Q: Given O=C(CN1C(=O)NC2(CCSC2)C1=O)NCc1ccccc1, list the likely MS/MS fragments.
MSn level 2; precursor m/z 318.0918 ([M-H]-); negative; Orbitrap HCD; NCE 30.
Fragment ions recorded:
41.998 14 "CNO-"
85.012 12 "C4H5S-"
128.018 2 "C5H6NOS-"
139.051 6 "C6H7N2O2-"
161.072 4 "C9H9N2O-"
165.030 3 "C7H5N2O3-"
168.012 5 "C7H6NO2S-"
171.023 4 "C6H7N2O2S-"
185.039 18 "C7H9N2O2S-"
189.067 17 "C10H9N2O2-"
271.095 2 "C14H13N3O3-"
272.103 100 "C14H14N3O3-"
275.085 21 "C14H15N2O2S-"
290.060 5 "C13H12N3O3S-"
318.091 48 "C15H16N3O3S-"
